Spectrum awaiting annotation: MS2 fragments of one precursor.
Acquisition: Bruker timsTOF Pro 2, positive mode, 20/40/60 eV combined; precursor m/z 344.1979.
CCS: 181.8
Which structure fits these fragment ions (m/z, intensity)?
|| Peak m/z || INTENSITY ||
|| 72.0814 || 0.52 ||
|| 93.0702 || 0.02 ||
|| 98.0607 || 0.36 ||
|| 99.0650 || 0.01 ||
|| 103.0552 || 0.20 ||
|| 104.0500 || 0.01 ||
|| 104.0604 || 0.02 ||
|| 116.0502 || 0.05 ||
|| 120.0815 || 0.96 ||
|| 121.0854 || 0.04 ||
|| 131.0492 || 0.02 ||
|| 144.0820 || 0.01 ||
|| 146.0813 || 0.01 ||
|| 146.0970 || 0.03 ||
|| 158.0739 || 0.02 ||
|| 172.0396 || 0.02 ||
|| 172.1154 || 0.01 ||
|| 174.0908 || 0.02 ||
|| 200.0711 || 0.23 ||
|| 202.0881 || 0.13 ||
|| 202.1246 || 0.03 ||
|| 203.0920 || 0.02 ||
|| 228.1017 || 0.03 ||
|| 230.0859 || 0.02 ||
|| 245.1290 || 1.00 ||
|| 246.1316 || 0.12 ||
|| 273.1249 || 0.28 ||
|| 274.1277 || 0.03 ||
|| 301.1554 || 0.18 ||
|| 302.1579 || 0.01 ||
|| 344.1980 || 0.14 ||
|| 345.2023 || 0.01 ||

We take [M+H]+, so the intact neutral weighs 344.1979 - 1.0073 = 343.1906 Da.
Exam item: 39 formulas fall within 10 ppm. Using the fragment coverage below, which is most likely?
C12H25N9OS +1.0 ppm, 92%
C19H25N3O3 +3.0 ppm, 94%
C14H26ClN7O +5.5 ppm, 90%
With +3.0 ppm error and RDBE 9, C19H25N3O3 fits the fragments better than the alternatives.
Identify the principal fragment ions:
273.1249 C15H17N2O3+, loss of pyrrolidine (C4H9N)
245.1290 C14H17N2O2+, loss of C5H9NO
200.0711 C12H10NO2+, loss of C7H16N2O
120.0815 C8H10N+, loss of C11H16N2O3; phenylalanine immonium
103.0552 C8H7+, loss of C11H19N3O3
98.0607 C5H8NO+, loss of C14H18N2O2
72.0814 C4H10N+, loss of C15H16N2O3
These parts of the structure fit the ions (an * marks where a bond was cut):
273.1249 *C(=O)C(Cc1ccccc1)NC(=O)C1CC(=O)N(C)C1
120.0815 *NC(*)Cc1ccccc1
103.0552 *C(*)Cc1ccccc1
72.0814 *N1CCCC1
Solution: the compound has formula C19H25N3O3 and SMILES CN1CC(C(=O)NC(Cc2ccccc2)C(=O)N2CCCC2)CC1=O.
